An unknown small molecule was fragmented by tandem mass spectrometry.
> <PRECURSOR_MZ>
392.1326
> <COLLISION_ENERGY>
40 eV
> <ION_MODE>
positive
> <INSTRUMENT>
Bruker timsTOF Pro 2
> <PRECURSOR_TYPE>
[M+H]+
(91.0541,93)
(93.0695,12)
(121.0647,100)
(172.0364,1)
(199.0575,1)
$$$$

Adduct [M+H]+ -> M = 392.1326 - 1.0073 = 391.1253 Da
Against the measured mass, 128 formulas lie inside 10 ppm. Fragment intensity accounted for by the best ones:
C12H18FN7O7 +0.4 ppm, 100%
C23H19ClFN3 +0.4 ppm, 100%
C18H16F3N5O2 -0.7 ppm, 100%
C15H20ClF6N3 +0.8 ppm, 100%
C13H22N5O7P -0.9 ppm, 100%
Fragment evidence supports C18H16F3N5O2 and C12H18FN7O7 equally; accepted formula C18H16F3N5O2 at -0.7 ppm with RDBE 12.
Proposed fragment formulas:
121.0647 C8H9O+, loss of C10H8F3N5O
93.0695 C7H9+, loss of C11H8F3N5O2
91.0541 C7H7+, loss of C11H10F3N5O2; benzyl/tropylium
Correct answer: COc1ccccc1CNC(=O)Cn1nnc(-c2cccc(C(F)(F)F)c2)n1 with formula C18H16F3N5O2
